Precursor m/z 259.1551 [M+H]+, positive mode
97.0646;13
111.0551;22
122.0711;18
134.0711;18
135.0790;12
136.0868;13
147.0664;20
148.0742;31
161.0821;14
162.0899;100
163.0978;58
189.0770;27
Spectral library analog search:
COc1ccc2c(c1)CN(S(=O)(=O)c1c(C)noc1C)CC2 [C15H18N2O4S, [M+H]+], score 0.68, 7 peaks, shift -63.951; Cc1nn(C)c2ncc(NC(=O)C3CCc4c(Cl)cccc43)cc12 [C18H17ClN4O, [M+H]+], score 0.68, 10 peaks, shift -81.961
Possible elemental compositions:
C14H18N4O (-0.9 ppm), C6H20ClFN8 (-2.0 ppm), C9H18F4N4 (+4.1 ppm), C13H22O5 (+4.3 ppm); 5 CHNOPSFCl formulas within 5 ppm
What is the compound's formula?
C14H18N4O
Main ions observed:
189.0770 C9H9N4O+, 163.0978 C8H11N4+, 162.0899 C8H10N4+, 148.0742 C7H8N4+, 147.0664 C7H7N4+
Annotated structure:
Cc1nn(C)c2ncc(NC(=O)C3CC3(C)C)cc12
MS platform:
Orbitrap ID-X
CE:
60% (normalized)
